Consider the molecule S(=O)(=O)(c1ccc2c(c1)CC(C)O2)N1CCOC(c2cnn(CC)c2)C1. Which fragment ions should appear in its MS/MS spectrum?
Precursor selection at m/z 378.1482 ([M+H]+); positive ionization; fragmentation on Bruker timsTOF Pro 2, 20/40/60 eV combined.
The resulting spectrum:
# MZ	norm. int.	assignment
79.0545	100	C6H7+
97.0764	112	C5H9N2+
103.0546	79	C8H7+
105.0705	86	C8H9+
109.0766	88	C6H9N2+
121.0717	114
123.0921	108	C7H11N2+
125.0714	96	C6H9N2O+
133.0653	489	C9H9O+
149.0604	280
150.1033	477	C8H12N3+
164.1190	137	C9H14N3+
180.1139	204	C9H14N3O+
181.1220	1000
197.0275	272	C9H9O3S+
378.1490	677	C18H24N3O4S+
